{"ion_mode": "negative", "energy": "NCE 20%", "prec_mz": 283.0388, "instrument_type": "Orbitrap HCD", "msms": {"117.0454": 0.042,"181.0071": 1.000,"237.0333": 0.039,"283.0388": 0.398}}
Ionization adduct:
[M-H]-
Which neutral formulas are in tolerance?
C12H5FN6O2 (+1.0 ppm), C11H12N2O5S (-2.2 ppm), C12H13FN2OS2 (+2.6 ppm), C9H9ClF4N4 (+3.1 ppm); 28 CHNOPSFCl formulas within 5 ppm
Chemical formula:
C11H12N2O5S
Structure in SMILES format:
N#Cc1ccc(S(=O)(=O)NCCC(O)C(=O)O)cc1
Assigned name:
(2S)-4-(4-cyanobenzenesulfonamido)-2-hydroxybutanoic acid
